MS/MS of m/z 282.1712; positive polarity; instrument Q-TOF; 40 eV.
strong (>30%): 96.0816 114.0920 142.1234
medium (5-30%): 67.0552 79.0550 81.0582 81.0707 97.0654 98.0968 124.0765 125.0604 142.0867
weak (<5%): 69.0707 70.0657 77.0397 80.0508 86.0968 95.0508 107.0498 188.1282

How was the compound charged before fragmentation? [M+H]+. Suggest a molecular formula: C15H23NO4. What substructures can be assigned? carboxylic acid; amide. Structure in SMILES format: O(CC)C1CC(NC(=O)C2CC=CC2)(C(=O)O)C1(C)C.
